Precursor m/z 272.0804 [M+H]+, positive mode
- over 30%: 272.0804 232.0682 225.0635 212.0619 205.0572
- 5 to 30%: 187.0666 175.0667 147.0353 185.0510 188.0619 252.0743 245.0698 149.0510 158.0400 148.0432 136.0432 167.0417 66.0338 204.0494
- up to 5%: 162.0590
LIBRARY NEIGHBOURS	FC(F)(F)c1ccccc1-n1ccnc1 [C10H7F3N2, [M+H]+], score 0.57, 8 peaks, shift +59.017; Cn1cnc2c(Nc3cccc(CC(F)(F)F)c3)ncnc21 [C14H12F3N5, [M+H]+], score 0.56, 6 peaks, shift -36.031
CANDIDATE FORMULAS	C12H9F4N3 (-0.5 ppm), C9H13N5O3S (-2.9 ppm), C9H10F5N3O (-4.7 ppm); 14 CHNOPSFCl formulas within 5 ppm
FORMULA	C12H9F4N3
PRECURSOR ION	C12H10F4N3+
GROUPS	benzene ring, pyrimidine, trifluoromethyl, aryl fluoride
SMILES	n1cnc(NC2CC2C(F)(F)F)c2cc(F)ccc12
NAME	6-fluoro-N-[(1R,2R)-2-(trifluoromethyl)cyclopropyl]quinazolin-4-amine
INSTRUMENT	Orbitrap ID-X, MSn scans merged into one pseudo-MS2
COLLISION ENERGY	stepped or merged NCE 20/40/45/60
